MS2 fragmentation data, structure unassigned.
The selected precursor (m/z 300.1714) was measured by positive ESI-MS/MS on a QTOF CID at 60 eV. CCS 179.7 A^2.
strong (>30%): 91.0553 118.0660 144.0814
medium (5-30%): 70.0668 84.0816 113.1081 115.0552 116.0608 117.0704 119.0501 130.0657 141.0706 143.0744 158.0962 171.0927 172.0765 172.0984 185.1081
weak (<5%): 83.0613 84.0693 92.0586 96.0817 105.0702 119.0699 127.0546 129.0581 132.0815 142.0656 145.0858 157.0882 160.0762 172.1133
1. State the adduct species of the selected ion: [M+H]+
2. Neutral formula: C17H21N3O2
3. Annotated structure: CCC1C(=O)NCCN1Cc1cc(-c2ccc(C)cc2)no1
